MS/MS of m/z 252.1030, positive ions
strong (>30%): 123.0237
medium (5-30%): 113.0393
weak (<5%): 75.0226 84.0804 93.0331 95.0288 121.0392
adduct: [M+H]+
candidate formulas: C13H14FNO3 (-0.2 ppm), C10H19Cl2N3 (+0.5 ppm), C8H15ClFN5O (+3.2 ppm), C16H13NO2 (+4.4 ppm); 10 CHNOPSFCl formulas within 5 ppm
formula: C13H14FNO3
rdbe: 7
smiles: O=C(O)C1CCCN(C(=O)c2ccccc2F)C1
instrument: Orbitrap ID-X
collision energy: 60% (normalized)
